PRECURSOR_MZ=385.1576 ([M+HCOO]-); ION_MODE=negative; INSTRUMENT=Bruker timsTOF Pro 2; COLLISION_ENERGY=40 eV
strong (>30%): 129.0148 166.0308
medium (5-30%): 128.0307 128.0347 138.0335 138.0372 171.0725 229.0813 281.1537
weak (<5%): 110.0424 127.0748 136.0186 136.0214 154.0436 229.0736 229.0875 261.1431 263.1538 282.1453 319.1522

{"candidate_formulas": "C17H22F2N2O3 (-1.3 ppm), C14H29ClN2O3S (+1.9 ppm), C18H26FO3P (-2.8 ppm), C23H20N2O (+5.4 ppm), C10H25FN8S2 (-9.9 ppm); 48 CHNOPSFCl formulas within 10 ppm", "formula": "C17H22F2N2O3", "fragments": "166.0308 C8H5FNO2-, 128.0347 C5H6NO3-", "name": "N-[2-(cyclohexylformamido)ethyl]-2-(2,5-difluorophenoxy)acetamide", "smiles": "O=C(COc1cc(F)ccc1F)NCCNC(=O)C1CCCCC1"}
